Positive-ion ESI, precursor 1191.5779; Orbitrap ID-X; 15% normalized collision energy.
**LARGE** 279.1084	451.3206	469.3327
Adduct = [M+H-H2O]+
Formula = C57H92O27
Precursor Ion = C57H91O26+
Class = Terpene glycosides
Smiles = CC1OC(OC2C(OC(=O)C34CCC(C)(C)CC3C3=CCC5C6(C)CC(O)C(OC7OC(CO)C(O)C(O)C7O)C(C)(CO)C6C(O)CC5(C)C3(C)CC4)OCC(O)C2O)C(O)C(O)C1OC1OCC(O)C(OC2OCC(O)(CO)C2O)C1O
Name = Butyroside A
Main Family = Sapotaceae
